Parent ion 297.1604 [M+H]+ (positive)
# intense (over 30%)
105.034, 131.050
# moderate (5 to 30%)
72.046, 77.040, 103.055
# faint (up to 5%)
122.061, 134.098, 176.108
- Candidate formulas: C18H20N2O2 (+2.2 ppm), C16H25O3P (-3.4 ppm), C11H17FN8O (+7.4 ppm); 23 CHNOPSFCl formulas within 10 ppm
- Top-ranked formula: C18H20N2O2
- Give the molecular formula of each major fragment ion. 131.050 C9H7O+, 105.034 C7H5O+, 103.055 C8H7+, 77.040 C6H5+, 72.046 C3H6NO+
- Characteristic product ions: 105.034 = benzoyl; 77.040 = phenyl
- Key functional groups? amide, benzene ring
- Identify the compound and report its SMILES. O=C(NC(CC(=O)N(C)C)c1ccccc1)c1ccccc1
- Instrument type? Bruker timsTOF Pro 2
- Collision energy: 40 eV
- CCS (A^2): 173.7
